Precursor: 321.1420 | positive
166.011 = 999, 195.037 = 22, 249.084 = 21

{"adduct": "[M+H]+", "formula": "C17H18F2N2O2", "fragments": "166.011 C8H2F2NO+", "rdbe": "9", "smiles": "N#Cc1cc(F)c(C(=O)N2CCC(OC3CCC3)CC2)c(F)c1", "instrument": "Bruker timsTOF Pro 2", "collision_energy": "40 eV"}
